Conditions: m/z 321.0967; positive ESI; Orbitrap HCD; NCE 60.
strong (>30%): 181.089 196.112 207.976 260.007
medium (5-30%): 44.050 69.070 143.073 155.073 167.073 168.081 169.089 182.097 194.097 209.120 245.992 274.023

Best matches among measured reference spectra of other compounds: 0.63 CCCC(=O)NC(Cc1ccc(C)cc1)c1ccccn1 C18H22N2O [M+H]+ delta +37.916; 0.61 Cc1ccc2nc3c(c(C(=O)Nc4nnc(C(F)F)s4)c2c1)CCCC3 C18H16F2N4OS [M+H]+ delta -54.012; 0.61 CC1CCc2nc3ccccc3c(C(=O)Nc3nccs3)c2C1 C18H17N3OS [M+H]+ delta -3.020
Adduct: [M+H]+
Molecular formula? C16H21BrN2
Formula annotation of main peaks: 260.007 C13H11BrN+; 207.976 C9H7BrN+; 196.112 C14H14N+; 181.089 C13H11N+; 44.050 C2H6N+
Identified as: desformylflustrabromine
Translate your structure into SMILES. C=CC(C)(C)c1[nH]c2cc(Br)ccc2c1CCNC
What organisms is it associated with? Flustra foliacea
